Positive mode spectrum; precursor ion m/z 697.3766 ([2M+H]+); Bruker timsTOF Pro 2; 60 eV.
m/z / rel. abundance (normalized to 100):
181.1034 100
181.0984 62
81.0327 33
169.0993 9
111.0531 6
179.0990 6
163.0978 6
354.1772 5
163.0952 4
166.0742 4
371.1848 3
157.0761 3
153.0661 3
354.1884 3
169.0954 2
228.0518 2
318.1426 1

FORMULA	C22H24N2O2
SMILES	CC(NCC(=O)N(C)Cc1ccco1)c1ccc(-c2ccccc2)cc1
